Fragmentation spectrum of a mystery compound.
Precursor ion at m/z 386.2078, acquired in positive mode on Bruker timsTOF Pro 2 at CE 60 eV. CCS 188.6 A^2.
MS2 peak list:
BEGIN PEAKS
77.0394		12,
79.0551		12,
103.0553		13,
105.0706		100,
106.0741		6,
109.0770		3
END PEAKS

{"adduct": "[M+H]+", "formula": "C21H27N3O4", "smiles": "Cc1ccc(Cn2nc(C)c(CCC(=O)N3CCOC(C(=O)O)C3)c2C)cc1"}
